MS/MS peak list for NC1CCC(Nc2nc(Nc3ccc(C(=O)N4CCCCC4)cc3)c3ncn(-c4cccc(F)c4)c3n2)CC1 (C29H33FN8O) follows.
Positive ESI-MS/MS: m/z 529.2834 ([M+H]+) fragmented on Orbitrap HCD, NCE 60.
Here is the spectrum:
m/z = 81.069 abundance = 100
m/z = 347.105 abundance = 57
m/z = 79.054 abundance = 35
m/z = 69.070 abundance = 34
m/z = 112.075 abundance = 32
m/z = 96.080 abundance = 28
m/z = 364.132 abundance = 27
m/z = 321.126 abundance = 27
m/z = 98.096 abundance = 26
m/z = 402.148 abundance = 8
m/z = 120.044 abundance = 6
m/z = 304.100 abundance = 6
